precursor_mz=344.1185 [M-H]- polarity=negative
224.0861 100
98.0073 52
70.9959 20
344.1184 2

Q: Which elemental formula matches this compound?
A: C16H19N5O2S
Q: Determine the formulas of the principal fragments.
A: 224.0861 C10H14N3OS-, 98.0073 C4H4NS-
Q: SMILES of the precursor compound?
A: Cc1ncsc1C(=O)NC1CCN(C(=O)Nc2ccncc2)CC1
Q: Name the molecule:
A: 4-(4-methyl-1,3-thiazole-5-amido)-N-(pyridin-4-yl)piperidine-1-carboxamide
Q: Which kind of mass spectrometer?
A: Bruker timsTOF Pro 2
Q: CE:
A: stepped 20/40/60 eV
Q: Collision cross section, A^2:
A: 179.8
